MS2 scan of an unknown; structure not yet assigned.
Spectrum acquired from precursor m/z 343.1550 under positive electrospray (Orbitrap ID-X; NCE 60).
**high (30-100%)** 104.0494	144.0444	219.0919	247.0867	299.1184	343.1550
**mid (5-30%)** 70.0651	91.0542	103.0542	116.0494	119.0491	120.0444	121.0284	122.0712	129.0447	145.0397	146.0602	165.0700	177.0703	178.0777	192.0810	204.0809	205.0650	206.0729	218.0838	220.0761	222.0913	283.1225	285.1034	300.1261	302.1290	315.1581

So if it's [M+H]+, the molecule itself is 343.1550 - 1.0073 = 342.1477 Da.
Got 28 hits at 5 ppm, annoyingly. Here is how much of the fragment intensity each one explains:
C11H16F2N10O +0.2 ppm, 95%
C13H22N6O3S +0.9 ppm, 84%
C21H18N4O -1.0 ppm, 96%
C13H20ClFN8 -1.8 ppm, 91%
C18H19FN4O2 -4.3 ppm, 79%
Final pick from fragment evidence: C21H18N4O, at -1.0 ppm, RDBE 15.
Annotated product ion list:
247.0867 C16H11N2O+, loss of C5H8N2
219.0919 C15H11N2+, loss of C6H8N2O
218.0838 C15H10N2+, loss of C6H9N2O
Hence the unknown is c1(-n2nc(C)cc2C)nc(-c2ccccc2)cc(-c2ccccc2O)n1, corresponding to C21H18N4O.
